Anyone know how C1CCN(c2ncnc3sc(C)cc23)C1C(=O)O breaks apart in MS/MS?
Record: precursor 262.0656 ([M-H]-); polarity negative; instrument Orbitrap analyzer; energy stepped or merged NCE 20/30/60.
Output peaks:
#peak_mz, Height
218.0751, 999
149.0174, 751
190.0438, 631
163.0330, 360
262.0647, 348
122.0065, 112
175.0204, 62
164.0282, 55
